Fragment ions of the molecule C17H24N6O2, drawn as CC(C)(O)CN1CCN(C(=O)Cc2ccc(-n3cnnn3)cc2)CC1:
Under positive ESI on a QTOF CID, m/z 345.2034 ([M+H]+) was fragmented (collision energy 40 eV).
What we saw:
70.065 3
84.068 2
85.076 5
98.097 30
112.113 7
131.061 100
141.140 35
157.077 4
172.075 7
202.098 3
228.113 11
256.146 3
